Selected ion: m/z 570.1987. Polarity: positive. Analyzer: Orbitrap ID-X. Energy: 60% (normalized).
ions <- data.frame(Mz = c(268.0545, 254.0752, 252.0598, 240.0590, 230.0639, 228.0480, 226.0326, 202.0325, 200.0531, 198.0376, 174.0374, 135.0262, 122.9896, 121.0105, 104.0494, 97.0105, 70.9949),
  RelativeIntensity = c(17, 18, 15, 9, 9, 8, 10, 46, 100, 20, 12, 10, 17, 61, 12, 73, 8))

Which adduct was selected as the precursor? [M+H]+. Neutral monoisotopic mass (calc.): 569.1919. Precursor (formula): C31H32N5O2S2+. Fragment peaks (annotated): 202.0325 C11H8NOS+, 200.0531 C12H10NS+, 198.0376 C12H8NS+. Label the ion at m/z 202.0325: C11H8NOS+. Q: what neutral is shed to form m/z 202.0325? C20H24N4OS. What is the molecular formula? C31H31N5O2S2. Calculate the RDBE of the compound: 19. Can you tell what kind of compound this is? Benzene and substituted derivatives / Anilides. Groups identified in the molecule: amide; methoxy; tertiary amine; benzene ring; pyridine; pyrrolidine; thiazole. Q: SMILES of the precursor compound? C(c1cnc2sc(-c3ccccc3NC(=O)c3nc(-c4ccccc4)sc3CCCOC)nc2c1)N1CCCC1.
